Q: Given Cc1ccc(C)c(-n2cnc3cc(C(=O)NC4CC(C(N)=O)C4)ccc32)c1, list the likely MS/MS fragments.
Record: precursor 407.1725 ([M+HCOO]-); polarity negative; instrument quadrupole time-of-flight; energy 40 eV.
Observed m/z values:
strong (>30%): 264.1143 [C16H14N3O-] 290.1295 [C18H16N3O-]
medium (5-30%): 343.1556 [C21H19N4O-] 361.1669 [C21H21N4O2-]
weak (<5%): 96.0448 [C5H6NO-] 221.1085 [C15H13N2-] 300.1514 [C20H18N3-] 318.1616 [C20H20N3O-]
CCS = 212.0
